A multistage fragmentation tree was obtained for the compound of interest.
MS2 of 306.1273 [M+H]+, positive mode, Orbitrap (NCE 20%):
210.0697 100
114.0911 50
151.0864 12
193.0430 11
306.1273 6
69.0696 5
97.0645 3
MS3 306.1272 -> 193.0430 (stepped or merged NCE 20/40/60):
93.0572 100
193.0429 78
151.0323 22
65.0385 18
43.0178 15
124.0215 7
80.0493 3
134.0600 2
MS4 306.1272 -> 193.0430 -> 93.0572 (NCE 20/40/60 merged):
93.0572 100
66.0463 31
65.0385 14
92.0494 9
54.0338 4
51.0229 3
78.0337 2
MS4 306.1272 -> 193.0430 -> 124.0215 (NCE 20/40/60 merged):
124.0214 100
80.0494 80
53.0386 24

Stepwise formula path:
C15H20N3O2S+ -(C6H11NO)-> C9H9N2OS+ -(C3H2NOS)-> C6H7N+
C15H20N3O2S+ -(C6H11NO)-> C9H9N2OS+ -(C3H3NO)-> C6H6NS+
FORMULA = C15H19N3O2S
SMILES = CC(=O)Nc1ccc(NC(=S)NC(=O)C2CCCC2)cc1
